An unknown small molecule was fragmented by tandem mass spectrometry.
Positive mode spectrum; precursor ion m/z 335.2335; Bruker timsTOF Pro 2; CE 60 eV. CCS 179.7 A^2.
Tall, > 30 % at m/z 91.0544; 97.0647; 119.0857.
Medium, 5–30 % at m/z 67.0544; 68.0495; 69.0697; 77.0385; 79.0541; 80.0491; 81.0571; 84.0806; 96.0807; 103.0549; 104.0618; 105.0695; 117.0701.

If [M+H]+ is correct, the neutral compound is 335.2335 - 1.0073 = 334.2262 Da.
Mass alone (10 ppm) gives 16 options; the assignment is C19H30N2O3, error +1.7 ppm, RDBE 6.
The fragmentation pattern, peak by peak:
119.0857 C9H11+, loss of C10H20N2O3
97.0647 C6H9O+, loss of C13H22N2O2
91.0544 C7H7+, loss of C12H24N2O3; benzyl/tropylium
79.0541 C6H7+, loss of C13H24N2O3
77.0385 C6H5+, loss of C13H26N2O3; phenyl
Give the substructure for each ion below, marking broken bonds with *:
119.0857 *c1ccc(C(*)(C)C)cc1
97.0647 *CC1(*)CCOCC1
91.0544 *Cc1ccc(*)cc1
79.0541 *c1ccc(*)cc1
The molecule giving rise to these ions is CCc1ccc(C(C)(C)CNC(=O)NCC2(O)CCOCC2)cc1 (C19H30N2O3).
